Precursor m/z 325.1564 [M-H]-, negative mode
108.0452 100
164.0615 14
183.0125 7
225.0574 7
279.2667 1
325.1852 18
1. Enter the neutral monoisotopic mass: 326.1630
2. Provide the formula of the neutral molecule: C19H22N2O3
3. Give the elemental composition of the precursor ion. C19H21N2O3-
4. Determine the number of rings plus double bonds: 10
5. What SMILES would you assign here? c1c(C(=O)NCC2(c3ccccc3)CCOCC2)ccn(C)c1=O
6. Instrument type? Bruker timsTOF Pro 2
7. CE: 40 eV
8. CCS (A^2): 184.7
